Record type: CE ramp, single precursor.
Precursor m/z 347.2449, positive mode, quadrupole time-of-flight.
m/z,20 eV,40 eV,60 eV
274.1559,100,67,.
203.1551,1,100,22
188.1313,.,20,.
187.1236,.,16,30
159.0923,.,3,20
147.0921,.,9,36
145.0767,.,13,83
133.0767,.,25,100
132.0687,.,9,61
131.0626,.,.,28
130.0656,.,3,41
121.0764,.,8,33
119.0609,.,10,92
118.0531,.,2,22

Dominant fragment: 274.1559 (C15H20N3O2+) at low energy, 133.0767 (C8H9N2+) at high energy.
What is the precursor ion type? [M+H]+. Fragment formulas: 274.1559 C15H20N3O2+; 203.1551 C13H19N2+; 188.1313 C12H16N2+; 187.1236 C12H15N2+; 159.0923 C10H11N2+; 147.0921 C9H11N2+; 145.0767 C9H9N2+; 133.0767 C8H9N2+. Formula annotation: C19H30N4O2. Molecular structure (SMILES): N1(c2ccccc2NCC(=O)NC(=O)NCC(C)C)CCCCCC1.
